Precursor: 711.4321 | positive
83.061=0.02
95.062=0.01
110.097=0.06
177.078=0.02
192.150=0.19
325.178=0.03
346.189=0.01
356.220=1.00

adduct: [2M+H]+
formula: C18H25N7O
fragments: 356.220 C18H26N7O+; 325.178 C17H21N6O+; 192.150 C11H18N3+; 110.097 C7H12N+
smiles: Cc1noc2ncnc(N(C)CC3CCCN(C)C3c3cncn3C)c12
instrument: Bruker timsTOF Pro 2
collision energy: 40 eV
ccs: 253.9
